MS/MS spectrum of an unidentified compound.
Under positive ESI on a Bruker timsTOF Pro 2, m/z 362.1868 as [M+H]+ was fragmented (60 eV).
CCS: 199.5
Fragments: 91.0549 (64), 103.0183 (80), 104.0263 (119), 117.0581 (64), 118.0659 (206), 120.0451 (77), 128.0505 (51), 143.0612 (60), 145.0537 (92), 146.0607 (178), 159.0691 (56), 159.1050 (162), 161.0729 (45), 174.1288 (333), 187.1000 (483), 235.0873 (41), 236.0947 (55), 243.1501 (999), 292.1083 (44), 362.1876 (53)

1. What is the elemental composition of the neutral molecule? C22H23N3O2
2. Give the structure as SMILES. Cc1nc2ccccc2c(=O)n1-c1ccc(C(=O)N2CCC(C)(C)C2)cc1
